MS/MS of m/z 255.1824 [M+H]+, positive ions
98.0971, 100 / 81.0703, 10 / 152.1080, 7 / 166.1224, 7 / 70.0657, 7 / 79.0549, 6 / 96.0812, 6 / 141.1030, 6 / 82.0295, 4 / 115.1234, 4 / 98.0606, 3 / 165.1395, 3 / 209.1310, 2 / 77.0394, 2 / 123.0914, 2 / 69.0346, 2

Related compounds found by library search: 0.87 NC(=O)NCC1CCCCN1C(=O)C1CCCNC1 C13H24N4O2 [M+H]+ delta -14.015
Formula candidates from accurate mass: C9H23FN4O3 (-1.2 ppm), C12H22N4O2 (+3.3 ppm), C7H23ClN8 (+6.7 ppm)
Molecular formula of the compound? C12H22N4O2
Q: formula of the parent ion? C12H23N4O2+
Major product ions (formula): 166.1224 C10H16NO+, 152.1080 C9H14NO+, 98.0971 C6H12N+, 81.0703 C6H9+, 70.0657 C4H8N+
What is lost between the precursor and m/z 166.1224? C2H7N3O
Substructure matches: amide; secondary amine; urea; piperidine; pyrrolidine
Molecular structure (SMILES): NC(=O)NCC1CCCCN1C(=O)C1CCNC1
Instrument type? Bruker timsTOF Pro 2
Collision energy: 60 eV
